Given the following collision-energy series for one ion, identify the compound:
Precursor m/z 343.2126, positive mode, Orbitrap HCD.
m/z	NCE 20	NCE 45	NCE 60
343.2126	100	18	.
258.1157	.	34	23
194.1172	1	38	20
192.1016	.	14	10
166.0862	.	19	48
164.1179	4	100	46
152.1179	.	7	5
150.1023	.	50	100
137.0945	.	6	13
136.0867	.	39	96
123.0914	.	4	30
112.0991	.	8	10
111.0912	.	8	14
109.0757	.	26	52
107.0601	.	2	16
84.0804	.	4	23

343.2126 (C19H27N4O2+) is most intense at low collision energy but is overtaken by 150.1023 (C8H12N3+) at high collision energy.
ADDUCT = [M+H]+
FRAGMENTS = 194.1172 C11H16NO2+; 192.1016 C11H14NO2+; 166.0862 C9H12NO2+; 164.1179 C9H14N3+; 150.1023 C8H12N3+; 137.0945 C7H11N3+; 136.0867 C7H10N3+; 109.0757 C6H9N2+
FORMULA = C19H26N4O2
SMILES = COc1cc(OC)cc(N2CCCN(c3cc(C)nc(C)n3)CC2)c1
